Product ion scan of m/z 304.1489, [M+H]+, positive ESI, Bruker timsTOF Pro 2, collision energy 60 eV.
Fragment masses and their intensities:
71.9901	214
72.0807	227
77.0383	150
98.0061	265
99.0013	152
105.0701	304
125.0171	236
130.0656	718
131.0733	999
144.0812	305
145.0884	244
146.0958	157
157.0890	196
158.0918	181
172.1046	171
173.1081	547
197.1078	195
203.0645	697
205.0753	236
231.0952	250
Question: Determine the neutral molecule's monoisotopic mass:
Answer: 303.1405
Question: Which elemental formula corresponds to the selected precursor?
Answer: C16H22N3OS+
Question: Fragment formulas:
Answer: 231.0952 C13H15N2S+; 203.0645 C11H11N2S+; 173.1081 C11H13N2+; 105.0701 C8H9+; 98.0061 C4H4NS+
Question: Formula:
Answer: C16H21N3OS
Question: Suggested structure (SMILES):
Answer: Cc1cc(C)cc(-n2ccnc2SC(C)C(=O)N(C)C)c1
